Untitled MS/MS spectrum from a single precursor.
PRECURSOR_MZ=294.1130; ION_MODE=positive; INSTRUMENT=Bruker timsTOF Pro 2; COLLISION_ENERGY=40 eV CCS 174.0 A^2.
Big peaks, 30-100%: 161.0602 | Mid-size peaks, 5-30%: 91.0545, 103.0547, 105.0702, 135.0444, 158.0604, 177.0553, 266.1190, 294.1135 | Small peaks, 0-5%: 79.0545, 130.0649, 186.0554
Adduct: [M+H]+
Formula: C18H15NO3
Smiles: Cc1ccc(NC(=O)c2cc(=O)c3ccc(C)cc3o2)cc1
Name: 7-methyl-N-(4-methylphenyl)-4-oxo-4H-chromene-2-carboxamide
